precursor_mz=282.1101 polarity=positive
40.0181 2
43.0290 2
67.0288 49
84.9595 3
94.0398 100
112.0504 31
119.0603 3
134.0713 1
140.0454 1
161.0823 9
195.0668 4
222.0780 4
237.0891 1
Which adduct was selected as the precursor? [M+H]+. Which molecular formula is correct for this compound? C13H11N7O. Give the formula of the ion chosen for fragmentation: C13H12N7O+. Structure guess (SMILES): Nc1nccnc1C(=O)Nc1ccccc1-c1ncn[nH]1. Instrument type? Orbitrap ID-X. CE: NCE 60%.
